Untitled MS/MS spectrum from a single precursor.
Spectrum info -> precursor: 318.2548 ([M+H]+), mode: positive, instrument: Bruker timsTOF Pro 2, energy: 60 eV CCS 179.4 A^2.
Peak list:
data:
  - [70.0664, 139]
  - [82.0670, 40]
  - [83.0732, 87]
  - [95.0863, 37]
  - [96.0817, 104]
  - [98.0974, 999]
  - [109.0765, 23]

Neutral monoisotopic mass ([M+H]+): 318.2548 - 1.0073 = 317.2475 Da
Taking C19H31N3O from the 6 candidates at 10 ppm (+2.6 ppm error, RDBE 6).
Fragment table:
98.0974 C6H12N+, loss of C13H20N2O
96.0817 C6H10N+, loss of C13H22N2O
95.0863 C7H11+, loss of C12H21N3O
83.0732 C5H9N+, loss of C14H23N2O
82.0670 C5H8N+, loss of C14H24N2O
70.0664 C4H8N+, loss of C15H24N2O
Putative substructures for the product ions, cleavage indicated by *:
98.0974 *C1CCN(C)CC1
96.0817 *C1CCN(C)CC1
83.0732 *C1CCN(*)CC1
82.0670 *C1CCN(*)CC1
Matched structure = 3,4-dimethyl-N-{2-[(1-methylpiperidin-4-yl)amino]phenyl}pentanamide, C19H31N3O, CC(C)C(C)CC(=O)Nc1ccccc1NC1CCN(C)CC1
